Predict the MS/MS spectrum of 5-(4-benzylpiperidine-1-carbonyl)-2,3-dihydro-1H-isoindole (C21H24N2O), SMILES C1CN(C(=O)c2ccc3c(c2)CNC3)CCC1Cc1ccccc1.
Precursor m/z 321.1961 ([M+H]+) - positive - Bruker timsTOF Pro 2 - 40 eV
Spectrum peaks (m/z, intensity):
# mz|Abundance|Ion
91.054|61.7|C7H7+
117.058|8.7|C8H7N+
117.070|12.5|C9H9+
118.066|28.0|C8H8N+
119.050|100.0|C8H7O+
120.081|18.8|C8H10N+
131.087|4.4|C10H11+
146.061|83.5|C9H8NO+
148.076|23.3|C9H10NO+
174.128|8.9|C12H16N+
294.184|23.5|C20H24NO+
321.197|68.0|C21H25N2O+
CCS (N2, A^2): 201.7
